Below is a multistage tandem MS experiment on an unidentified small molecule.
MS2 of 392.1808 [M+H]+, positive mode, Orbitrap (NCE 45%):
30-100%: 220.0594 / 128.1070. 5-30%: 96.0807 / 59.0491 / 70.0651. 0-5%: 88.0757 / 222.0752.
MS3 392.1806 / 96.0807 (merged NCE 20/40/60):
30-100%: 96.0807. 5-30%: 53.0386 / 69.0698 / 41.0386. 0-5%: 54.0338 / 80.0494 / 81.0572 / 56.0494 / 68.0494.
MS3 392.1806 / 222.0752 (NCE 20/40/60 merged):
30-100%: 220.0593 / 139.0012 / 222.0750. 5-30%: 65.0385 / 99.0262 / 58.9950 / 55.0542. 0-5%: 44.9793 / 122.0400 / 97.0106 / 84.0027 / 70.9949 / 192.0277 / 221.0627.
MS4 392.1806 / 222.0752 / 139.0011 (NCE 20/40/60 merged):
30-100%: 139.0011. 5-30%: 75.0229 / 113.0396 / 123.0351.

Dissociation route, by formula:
C20H27FN3O2S+, minus C14H17FN2O2S gives C6H10N+
C20H27FN3O2S+, minus C8H14N2O2 gives C12H13FNS+
1. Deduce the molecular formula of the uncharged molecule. C20H26FN3O2S
2. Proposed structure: COCCN1CCC(NC(=O)C(C)(C)c2csc(-c3ccccc3F)n2)C1
